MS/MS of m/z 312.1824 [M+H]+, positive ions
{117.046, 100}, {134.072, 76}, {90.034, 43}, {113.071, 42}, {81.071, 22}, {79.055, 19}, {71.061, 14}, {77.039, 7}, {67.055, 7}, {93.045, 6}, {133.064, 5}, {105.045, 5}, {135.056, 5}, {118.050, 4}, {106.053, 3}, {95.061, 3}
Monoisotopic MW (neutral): 311.1746. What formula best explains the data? C17H21N5O. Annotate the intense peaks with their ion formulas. 134.072 C7H8N3+, 117.046 C7H5N2+, 90.034 C6H4N+. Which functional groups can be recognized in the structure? nitrile; pyridine. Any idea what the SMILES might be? CCc1nnc(CC2CCC(Nc3ccc(C#N)c(C)n3)C2)o1. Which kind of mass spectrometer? Bruker timsTOF Pro 2. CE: 60 eV. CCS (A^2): 177.3.
